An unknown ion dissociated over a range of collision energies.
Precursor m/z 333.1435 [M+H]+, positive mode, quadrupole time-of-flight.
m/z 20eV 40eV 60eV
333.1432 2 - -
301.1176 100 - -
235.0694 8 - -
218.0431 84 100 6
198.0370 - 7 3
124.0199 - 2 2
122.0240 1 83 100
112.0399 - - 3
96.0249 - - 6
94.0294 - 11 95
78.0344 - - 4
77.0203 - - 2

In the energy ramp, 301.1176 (C14H16F3N2O2+) starts as the base peak and 122.0240 (C6H4NO2+) ends as it.
Formula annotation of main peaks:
301.1176 C14H16F3N2O2+; 218.0431 C9H7F3NO2+; 122.0240 C6H4NO2+
Proposed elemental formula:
C15H19F3N2O3
In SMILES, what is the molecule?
COC1(CNC(=O)c2cccnc2OC(C)C(F)(F)F)CCC1
